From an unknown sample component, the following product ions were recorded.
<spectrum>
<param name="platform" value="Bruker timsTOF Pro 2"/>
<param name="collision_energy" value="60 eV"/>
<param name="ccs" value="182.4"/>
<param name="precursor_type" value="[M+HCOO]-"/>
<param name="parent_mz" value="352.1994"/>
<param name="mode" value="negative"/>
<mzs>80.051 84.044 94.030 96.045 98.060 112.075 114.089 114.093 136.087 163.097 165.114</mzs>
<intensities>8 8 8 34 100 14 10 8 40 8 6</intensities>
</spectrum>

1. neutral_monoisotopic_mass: 307.2008
2. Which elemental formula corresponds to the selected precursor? C16H26N5O4-
3. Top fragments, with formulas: 136.087 C7H10N3-; 114.093 C6H12NO-; 112.075 C6H10NO-; 98.060 C5H8NO-; 96.045 C5H6NO-; 94.030 C5H4NO-; 84.044 C4H6NO-; 80.051 C5H6N-
4. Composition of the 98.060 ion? C5H8NO-
5. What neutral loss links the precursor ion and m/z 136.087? C9H16N2O4
6. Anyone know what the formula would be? C15H25N5O2
7. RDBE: 6
8. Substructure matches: alcohol, urea, piperidine
9. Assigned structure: CC1(O)CCCN(C(=O)NCc2nnc3n2CCCCC3)C1
10. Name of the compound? 3-hydroxy-3-methyl-N-({5H,6H,7H,8H,9H-[1,2,4]triazolo[4,3-a]azepin-3-yl}methyl)piperidine-1-carboxamide
